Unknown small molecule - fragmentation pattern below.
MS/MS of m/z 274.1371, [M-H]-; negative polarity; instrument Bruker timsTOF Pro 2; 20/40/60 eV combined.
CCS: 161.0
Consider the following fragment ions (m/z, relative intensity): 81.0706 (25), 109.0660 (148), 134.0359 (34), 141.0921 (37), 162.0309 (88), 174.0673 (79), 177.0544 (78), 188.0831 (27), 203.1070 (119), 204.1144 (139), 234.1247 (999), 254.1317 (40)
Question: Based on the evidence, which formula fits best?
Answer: C12H19F2N3O2
Question: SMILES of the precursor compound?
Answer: CCC(C)C(OC)C(=O)Nc1c(C(F)F)n[nH]c1C
Question: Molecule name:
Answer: N-[3-(difluoromethyl)-5-methyl-1H-pyrazol-4-yl]-2-methoxy-3-methylpentanamide
